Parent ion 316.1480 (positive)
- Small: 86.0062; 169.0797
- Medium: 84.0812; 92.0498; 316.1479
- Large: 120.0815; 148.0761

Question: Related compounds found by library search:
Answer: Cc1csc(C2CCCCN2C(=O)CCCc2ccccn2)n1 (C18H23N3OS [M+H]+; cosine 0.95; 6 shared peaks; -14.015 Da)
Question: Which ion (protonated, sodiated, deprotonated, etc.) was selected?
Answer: [M+H]+
Question: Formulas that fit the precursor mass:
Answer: C17H21N3OS (+0.6 ppm), C14H19F6N (-4.6 ppm), C12H21F4N3S (+4.7 ppm), C11H23F2N3O3S (-6.6 ppm); 35 CHNOPSFCl formulas within 10 ppm
Question: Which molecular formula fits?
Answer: C17H21N3OS
Question: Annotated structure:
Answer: O=C(CCCc1ccccn1)N1CCCCC1c1nccs1
Question: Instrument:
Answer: Bruker timsTOF Pro 2
Question: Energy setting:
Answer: 20/40/60 eV combined
Question: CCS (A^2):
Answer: 172.6
